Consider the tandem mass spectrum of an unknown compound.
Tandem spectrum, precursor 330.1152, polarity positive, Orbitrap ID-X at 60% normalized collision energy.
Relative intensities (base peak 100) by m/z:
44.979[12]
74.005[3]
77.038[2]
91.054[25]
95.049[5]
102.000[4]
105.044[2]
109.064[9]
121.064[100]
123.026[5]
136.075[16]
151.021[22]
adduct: [M+H]+
precursor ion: C18H20NO3S+
formula: C18H19NO3S
groups: lactam, methoxy, thioether, benzene ring
smiles: S1CC(=O)N(Cc2cccc(OC)c2)C1c1ccc(OC)cc1
